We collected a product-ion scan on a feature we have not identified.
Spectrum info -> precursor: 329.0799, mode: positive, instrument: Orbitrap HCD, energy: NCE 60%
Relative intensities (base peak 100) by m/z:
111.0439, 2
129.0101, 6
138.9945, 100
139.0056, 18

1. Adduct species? [M+H]+
2. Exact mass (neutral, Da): 328.0727
3. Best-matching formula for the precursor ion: C16H14ClN4O2+
4. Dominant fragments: 138.9945 C7H4ClO+
5. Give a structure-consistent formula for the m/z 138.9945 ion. C7H4ClO+
6. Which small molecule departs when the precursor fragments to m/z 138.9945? C9H10N4O
7. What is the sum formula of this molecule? C16H13ClN4O2
8. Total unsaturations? 12
9. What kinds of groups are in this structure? methoxy; aniline nitrogen; benzene ring; aryl chloride
10. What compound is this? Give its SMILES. COc1ccc(-c2nc(N)n(C(=O)c3ccccc3Cl)n2)cc1
